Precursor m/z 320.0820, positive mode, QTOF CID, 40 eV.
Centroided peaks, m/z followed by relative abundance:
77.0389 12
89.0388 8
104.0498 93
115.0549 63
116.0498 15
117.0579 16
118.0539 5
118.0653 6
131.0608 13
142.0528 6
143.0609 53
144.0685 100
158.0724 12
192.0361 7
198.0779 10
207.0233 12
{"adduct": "[M+H]+", "neutral_mass": "319.0739", "precursor_ion": "C13H14N5O3S+", "fragments": "207.0233 C9H7N2O2S+; 144.0685 C9H8N2+; 143.0609 C9H7N2+; 77.0389 C6H5+", "diagnostic_ions": "77.0389 = phenyl", "formula": "C13H13N5O3S", "rdbe": "10", "groups": "sulfonamide; benzene ring; pyrazole", "smiles": "O=S(=O)(Nc1noc(CC)n1)c1cnn(-c2ccccc2)c1", "name": "N-(5-ethyl-1,2,4-oxadiazol-3-yl)-1-phenyl-1H-pyrazole-4-sulfonamide"}
